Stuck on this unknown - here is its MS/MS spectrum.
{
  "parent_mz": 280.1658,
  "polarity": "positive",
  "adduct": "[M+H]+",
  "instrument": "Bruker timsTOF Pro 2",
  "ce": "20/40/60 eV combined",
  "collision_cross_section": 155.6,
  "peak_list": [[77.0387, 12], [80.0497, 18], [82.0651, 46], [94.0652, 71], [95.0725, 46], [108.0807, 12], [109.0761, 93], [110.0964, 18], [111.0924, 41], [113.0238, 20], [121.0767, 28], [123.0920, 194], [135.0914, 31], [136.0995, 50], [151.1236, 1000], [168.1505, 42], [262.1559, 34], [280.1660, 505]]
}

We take [M+H]+, so the intact neutral weighs 280.1658 - 1.0073 = 279.1585 Da.
11 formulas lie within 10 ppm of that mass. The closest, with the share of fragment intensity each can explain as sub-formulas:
C14H21N3O3 +0.8 ppm, 100%
C12H23F2N3S +1.6 ppm, 94%
C12H18FN7 -8.1 ppm, 97%
C12H20F3N3O +9.6 ppm, 93%
Since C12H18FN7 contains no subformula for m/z 262.1559, and C14H21N3O3 yields C14H20N3O2+, the latter is preferred.
best_formula=C14H21N3O3 ppm_error=+0.8 rdbe=6
Key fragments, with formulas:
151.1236 C9H15N2+, loss of C5H7NO3
136.0995 C8H12N2+, loss of C6H10NO3
123.0920 C7H11N2+, loss of C7H11NO3
109.0761 C6H9N2+, loss of C8H13NO3
95.0725 C6H9N+, loss of C8H13N2O3
94.0652 C6H8N+, loss of C8H14N2O3
82.0651 C5H8N+, loss of C9H14N2O3
Explained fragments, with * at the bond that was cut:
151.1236 *C(C)Cc1c(C)nn(C)c1C
123.0920 *Cc1c(C)nn(C)c1C
109.0761 *c1c(C)nn(C)c1C
The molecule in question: 2-{[1-(1,3,5-trimethyl-1H-pyrazol-4-yl)propan-2-yl]carbamoyl}cyclopropane-1-carboxylic acid (C14H21N3O3), SMILES Cc1nn(C)c(C)c1CC(C)NC(=O)C1CC1C(=O)O.
